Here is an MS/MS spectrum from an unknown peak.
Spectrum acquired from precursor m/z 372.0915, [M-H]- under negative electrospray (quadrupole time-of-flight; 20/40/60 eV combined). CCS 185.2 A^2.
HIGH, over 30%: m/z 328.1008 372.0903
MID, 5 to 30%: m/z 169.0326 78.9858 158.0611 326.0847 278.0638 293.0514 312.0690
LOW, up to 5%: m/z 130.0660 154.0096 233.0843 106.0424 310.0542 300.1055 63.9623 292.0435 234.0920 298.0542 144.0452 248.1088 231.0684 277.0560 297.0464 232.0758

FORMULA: C19H19NO5S
SMILES: O=C(c1cc(S(C)(=O)=O)ccc1C)N1Cc2ccccc2CC1C(=O)O
